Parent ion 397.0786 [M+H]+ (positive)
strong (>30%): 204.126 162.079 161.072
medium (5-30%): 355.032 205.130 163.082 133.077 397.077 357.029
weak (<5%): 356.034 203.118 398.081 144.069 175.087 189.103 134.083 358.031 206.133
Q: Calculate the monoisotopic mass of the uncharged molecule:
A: 396.0711
Q: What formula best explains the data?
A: C18H18ClFN2O3S
Q: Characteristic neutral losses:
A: C3H6 (propene) to 355.032
Q: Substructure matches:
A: lactam; aniline nitrogen; sulfonamide; benzene ring; aryl fluoride; aryl chloride
Q: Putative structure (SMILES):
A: CCCN1C(=O)CCc2cc(NS(=O)(=O)c3ccc(Cl)c(F)c3)ccc21
Q: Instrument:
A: Bruker timsTOF Pro 2
Q: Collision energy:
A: 40 eV
Q: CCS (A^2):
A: 195.0
